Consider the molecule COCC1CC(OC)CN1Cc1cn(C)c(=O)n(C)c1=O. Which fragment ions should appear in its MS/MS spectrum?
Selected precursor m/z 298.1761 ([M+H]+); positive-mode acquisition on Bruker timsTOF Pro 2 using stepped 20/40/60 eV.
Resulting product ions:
153.0665	100	C7H9N2O2+
96.0448	50	C5H6NO+
298.1771	31	C14H24N3O4+
144.1024	7	C7H14NO2+
CCS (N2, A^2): 167.1
